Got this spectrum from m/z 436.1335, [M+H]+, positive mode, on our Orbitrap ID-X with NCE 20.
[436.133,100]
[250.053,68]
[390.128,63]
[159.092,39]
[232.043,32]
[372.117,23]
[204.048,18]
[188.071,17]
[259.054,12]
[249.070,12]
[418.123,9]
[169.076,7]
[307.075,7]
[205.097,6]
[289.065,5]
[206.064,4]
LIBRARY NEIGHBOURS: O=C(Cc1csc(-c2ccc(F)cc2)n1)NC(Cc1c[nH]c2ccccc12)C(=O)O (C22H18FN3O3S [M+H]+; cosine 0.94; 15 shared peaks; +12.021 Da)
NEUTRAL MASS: 435.1253
CANDIDATE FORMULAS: C23H19ClFN5O (0.0 ppm), C14H23FN7O4PS (+1.9 ppm), C23H21N3O4S (+2.2 ppm), C21H24ClFN3O2P (-3.8 ppm); 110 CHNOPSFCl formulas within 5 ppm
FORMULA: C23H21N3O4S
FRAGMENTS: 390.128 C22H20N3O2S+, 372.117 C22H18N3OS+, 232.043 C12H10NO2S+, 204.048 C11H10NOS+, 159.092 C10H11N2+
GROUPS: carboxylic acid, amide, methoxy, benzene ring, indole, thiazole
SMILES: COc1cccc(-c2nc(CC(=O)NC(Cc3c[nH]c4ccccc34)C(=O)O)cs2)c1
